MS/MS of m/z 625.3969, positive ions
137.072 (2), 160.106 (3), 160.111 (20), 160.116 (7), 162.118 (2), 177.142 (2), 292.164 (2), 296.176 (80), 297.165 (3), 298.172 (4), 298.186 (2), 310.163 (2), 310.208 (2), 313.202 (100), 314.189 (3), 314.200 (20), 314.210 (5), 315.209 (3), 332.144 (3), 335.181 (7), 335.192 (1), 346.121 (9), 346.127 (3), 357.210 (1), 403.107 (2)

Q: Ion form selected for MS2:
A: [2M+H]+
Q: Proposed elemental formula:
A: C18H24N4O
Q: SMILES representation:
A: O=C(c1cc(C(C)C)[nH]n1)N1CCCc2cc(CCN)ccc21
Q: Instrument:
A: Bruker timsTOF Pro 2
Q: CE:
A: 40 eV
Q: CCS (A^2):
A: 263.3
